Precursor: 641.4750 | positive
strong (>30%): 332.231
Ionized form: [2M+Na]+
What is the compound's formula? C17H31N3O2
What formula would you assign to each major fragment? 332.231 C17H31N3NaO2+
MS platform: Bruker timsTOF Pro 2
Energy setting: 20/40 eV combined
CCS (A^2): 268.3
